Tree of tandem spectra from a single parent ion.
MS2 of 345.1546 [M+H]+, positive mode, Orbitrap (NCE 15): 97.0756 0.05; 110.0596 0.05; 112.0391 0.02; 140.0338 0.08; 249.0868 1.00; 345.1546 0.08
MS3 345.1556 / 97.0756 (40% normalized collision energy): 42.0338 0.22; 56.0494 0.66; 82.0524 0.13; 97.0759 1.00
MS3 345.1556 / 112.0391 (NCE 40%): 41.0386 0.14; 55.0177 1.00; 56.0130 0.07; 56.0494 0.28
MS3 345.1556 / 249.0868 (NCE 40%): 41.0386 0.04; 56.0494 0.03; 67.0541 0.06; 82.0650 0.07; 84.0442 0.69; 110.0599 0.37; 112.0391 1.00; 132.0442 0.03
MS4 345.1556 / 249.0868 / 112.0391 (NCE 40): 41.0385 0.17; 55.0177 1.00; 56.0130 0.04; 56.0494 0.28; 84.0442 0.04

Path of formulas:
C17H21N4O4+, minus C12H12N2O4 gives C5H9N2+
C17H21N4O4+, minus C12H15N3O2 gives C5H6NO2+
C17H21N4O4+, minus C5H8N2 gives C12H13N2O4+, minus C7H7NO2 gives C5H6NO2+
Question: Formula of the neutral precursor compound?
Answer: C17H20N4O4
Question: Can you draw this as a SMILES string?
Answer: Cc1cc(C)n(C(CNC(=O)CN2C(=O)CCC2=O)c2ccco2)n1
